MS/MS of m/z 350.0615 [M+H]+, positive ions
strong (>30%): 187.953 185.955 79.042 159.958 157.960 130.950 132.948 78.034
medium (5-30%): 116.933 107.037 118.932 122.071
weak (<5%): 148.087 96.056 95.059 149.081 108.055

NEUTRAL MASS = 349.0538
FORMULA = C14H16BrN5O
FRAGMENTS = 185.955 C6H5BrNO+; 157.960 C5H5BrN+; 122.071 C6H8N3+; 79.042 C5H5N+; 78.034 C5H4N+
SMILES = n1cccnc1N1CCN(C(=O)c2cc(Br)cn2C)CC1
INSTRUMENT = Bruker timsTOF Pro 2
COLLISION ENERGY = 60 eV
CCS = 175.3
